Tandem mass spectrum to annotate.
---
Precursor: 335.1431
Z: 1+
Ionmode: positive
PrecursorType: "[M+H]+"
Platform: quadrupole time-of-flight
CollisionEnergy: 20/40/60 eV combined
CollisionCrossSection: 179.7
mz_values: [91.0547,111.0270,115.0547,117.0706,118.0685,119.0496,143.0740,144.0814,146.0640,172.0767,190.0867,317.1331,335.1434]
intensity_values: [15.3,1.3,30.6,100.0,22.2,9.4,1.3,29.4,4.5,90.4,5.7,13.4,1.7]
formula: C17H22N2O3S
groups: amide; benzene ring
smiles: Cc1ccc(-c2nc(CS(=O)CC(=O)NCC(C)C)co2)cc1
